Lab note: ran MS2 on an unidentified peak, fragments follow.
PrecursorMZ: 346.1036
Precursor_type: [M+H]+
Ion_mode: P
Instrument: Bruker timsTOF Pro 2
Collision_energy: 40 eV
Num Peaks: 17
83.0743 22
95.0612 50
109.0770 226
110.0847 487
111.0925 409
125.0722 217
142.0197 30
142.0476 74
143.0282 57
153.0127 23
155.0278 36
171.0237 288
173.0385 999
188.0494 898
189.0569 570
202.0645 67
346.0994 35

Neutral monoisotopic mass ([M+H]+): 346.1036 - 1.0073 = 345.0963 Da
Accurate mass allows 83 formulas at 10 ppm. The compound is C14H17F2N3O3S (+1.3 ppm, 7 rings plus double bonds).
Fragment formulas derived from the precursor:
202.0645 C7H12N3O2S+, loss of C7H6F2O
155.0278 C6H7N2OS+, loss of C8H11F2NO2
142.0476 C7H6F2N+, loss of C7H12N2O3S
111.0925 C6H11N2+, loss of C8H7F2NO3S
110.0847 C6H10N2+, loss of C8H8F2NO3S
Substructure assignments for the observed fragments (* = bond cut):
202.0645 *CNS(=O)(=O)c1c(C)nn(C)c1C
111.0925 *c1c(C)nn(C)c1C
110.0847 *c1c(C)nn(C)c1C
Structure: N(CCOc1ccc(F)c(F)c1)S(=O)(=O)c1c(C)nn(C)c1C (C14H17F2N3O3S).
